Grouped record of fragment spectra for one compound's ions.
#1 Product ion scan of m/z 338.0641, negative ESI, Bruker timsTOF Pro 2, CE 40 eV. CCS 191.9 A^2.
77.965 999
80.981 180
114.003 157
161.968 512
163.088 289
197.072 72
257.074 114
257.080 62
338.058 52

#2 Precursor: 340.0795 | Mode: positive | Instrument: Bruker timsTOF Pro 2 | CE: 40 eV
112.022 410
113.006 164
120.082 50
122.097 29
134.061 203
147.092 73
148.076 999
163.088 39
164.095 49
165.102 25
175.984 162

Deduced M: 339.0714 from 338.0641 as [M-H]-, 339.0722 from 340.0795 as [M+H]+.
What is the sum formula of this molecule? C14H17N3O3S2. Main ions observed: from the [M+H]+ precursor, 175.984 C5H6NO2S2+, 148.076 C9H10NO+, 147.092 C9H11N2+, 134.061 C8H8NO+, 112.022 C5H6NS+. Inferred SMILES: CN(C)c1ccc(C(=O)NCc2ccc(S(N)(=O)=O)s2)cc1.
